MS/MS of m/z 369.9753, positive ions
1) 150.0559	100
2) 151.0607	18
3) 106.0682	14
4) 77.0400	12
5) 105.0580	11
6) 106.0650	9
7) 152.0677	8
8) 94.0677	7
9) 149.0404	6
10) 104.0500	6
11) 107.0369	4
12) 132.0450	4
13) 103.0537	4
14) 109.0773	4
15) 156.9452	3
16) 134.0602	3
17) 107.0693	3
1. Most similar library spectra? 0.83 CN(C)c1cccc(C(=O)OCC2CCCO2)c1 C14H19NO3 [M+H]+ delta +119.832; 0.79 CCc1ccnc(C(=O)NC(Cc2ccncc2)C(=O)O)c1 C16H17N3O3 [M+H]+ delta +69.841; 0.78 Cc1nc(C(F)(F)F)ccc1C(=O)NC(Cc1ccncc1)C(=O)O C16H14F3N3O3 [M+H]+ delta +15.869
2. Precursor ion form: [M+H]+
3. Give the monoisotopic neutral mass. 368.9670
4. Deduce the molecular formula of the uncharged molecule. C14H12BrNO4S
5. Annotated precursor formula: C14H13BrNO4S+
6. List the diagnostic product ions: 77.0400 = phenyl
7. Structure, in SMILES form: Cc1cc(C(=O)O)ccc1NS(=O)(=O)c1cccc(Br)c1
8. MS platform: Bruker timsTOF Pro 2
9. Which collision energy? 40 eV
10. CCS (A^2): 179.9
